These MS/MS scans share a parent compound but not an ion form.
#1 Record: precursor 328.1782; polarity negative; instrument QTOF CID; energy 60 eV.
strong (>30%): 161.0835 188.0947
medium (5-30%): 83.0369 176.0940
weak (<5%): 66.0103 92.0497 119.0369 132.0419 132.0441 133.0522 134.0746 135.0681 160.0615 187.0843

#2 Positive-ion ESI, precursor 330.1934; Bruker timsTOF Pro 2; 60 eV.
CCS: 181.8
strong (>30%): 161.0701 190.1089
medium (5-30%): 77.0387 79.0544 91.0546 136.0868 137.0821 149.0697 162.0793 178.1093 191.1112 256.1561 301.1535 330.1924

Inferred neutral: 329.1855 from 328.1782 as [M-H]-, 329.1861 from 330.1934 as [M+H]+
Molecular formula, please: C17H23N5O2. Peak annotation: from the [M-H]- precursor, 188.0947 C9H10N5-, 176.0940 C8H10N5-, 161.0835 C8H9N4-. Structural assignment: CCCc1cc(N2CC3CCCCC3(C(=O)O)C2)n2ncnc2n1.
